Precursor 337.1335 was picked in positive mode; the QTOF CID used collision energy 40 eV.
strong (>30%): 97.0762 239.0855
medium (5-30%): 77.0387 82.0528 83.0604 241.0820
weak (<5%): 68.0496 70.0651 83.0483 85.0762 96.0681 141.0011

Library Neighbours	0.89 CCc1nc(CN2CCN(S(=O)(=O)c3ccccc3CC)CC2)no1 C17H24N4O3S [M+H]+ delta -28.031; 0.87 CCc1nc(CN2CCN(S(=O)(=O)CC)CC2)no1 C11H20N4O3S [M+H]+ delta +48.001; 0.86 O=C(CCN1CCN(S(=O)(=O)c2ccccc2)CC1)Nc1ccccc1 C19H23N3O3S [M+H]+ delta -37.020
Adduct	[M+H]+
Candidate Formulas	C10H23F2N2O6P (+0.1 ppm), C15H20N4O3S (+1.8 ppm), C12H18F6N2O2 (-3.0 ppm), C11H19F2N6O2P (-3.8 ppm), C15H25FO3S2 (+9.8 ppm); 66 CHNOPSFCl formulas within 10 ppm
Formula	C15H20N4O3S
Groups	tertiary amine, sulfonamide, benzene ring, piperazine
Smiles	O=S(=O)(c1ccccc1)N1CCN(Cc2noc(CC)n2)CC1
